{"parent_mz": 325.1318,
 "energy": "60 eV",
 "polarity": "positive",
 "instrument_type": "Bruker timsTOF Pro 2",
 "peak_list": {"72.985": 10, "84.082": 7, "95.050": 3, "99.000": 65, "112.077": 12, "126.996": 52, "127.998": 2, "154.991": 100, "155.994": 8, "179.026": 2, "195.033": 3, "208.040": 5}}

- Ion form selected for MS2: [M+H]+
- Which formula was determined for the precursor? C16H22ClN2O3+
- Annotate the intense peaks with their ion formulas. 154.991 C7H4ClO2+, 126.996 C6H4ClO+, 112.077 C6H10NO+, 99.000 C5H4Cl+, 95.050 C6H7O+, 84.082 C5H10N+
- For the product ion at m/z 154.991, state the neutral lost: C9H18N2O
- Neutral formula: C16H21ClN2O3
- Ring/double-bond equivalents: 7
- What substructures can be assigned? amide, lactam, benzene ring, aryl chloride
- Putative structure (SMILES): CC(C)Oc1ccc(Cl)cc1C(=O)NCC1CCCC(=O)N1
